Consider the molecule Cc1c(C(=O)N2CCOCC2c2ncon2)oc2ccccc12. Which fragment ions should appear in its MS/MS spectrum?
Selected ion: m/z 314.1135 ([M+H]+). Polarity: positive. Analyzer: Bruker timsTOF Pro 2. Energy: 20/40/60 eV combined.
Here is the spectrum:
77.039  0.10
103.055  0.22
115.055  0.03
131.050  0.03
159.045  1.00
244.098  0.08
314.114  0.02
